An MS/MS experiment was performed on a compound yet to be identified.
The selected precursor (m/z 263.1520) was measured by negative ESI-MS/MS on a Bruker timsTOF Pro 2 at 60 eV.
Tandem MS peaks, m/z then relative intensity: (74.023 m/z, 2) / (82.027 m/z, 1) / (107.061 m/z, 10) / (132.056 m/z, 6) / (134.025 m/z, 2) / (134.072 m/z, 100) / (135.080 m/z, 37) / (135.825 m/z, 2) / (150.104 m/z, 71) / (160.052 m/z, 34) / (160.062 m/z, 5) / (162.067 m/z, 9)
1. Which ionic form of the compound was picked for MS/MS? [M-H]-
2. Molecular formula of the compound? C13H20N4O2
3. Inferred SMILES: CC(C)(C)c1ncc(NC(=O)N2CCOCC2)cn1
